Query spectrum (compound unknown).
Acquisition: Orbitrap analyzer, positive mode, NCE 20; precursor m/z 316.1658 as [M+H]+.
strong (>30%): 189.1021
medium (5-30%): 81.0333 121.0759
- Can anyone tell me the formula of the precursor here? C17H22N3O3+
- What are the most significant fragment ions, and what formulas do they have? 189.1021 C11H13N2O+; 121.0759 C7H9N2+; 81.0333 C5H5O+
- So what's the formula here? C17H21N3O3
- Total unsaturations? 9
- Which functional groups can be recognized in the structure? urea; pyridine; furan
- Please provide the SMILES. O=C(NC1CCOCC1)N(Cc1ccccn1)Cc1ccco1
